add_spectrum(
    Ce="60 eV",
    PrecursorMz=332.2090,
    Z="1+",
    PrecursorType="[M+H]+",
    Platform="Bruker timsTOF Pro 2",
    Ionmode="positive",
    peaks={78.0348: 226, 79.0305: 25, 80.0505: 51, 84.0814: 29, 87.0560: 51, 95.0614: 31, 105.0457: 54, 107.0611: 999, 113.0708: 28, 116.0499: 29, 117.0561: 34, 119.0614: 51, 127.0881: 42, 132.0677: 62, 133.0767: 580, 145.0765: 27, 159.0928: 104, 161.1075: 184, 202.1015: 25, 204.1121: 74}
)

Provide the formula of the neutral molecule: C17H25N5O2. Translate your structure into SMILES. n1ccccc1N1CCC(NC(=O)N2CCNC(=O)C2CC)CC1.
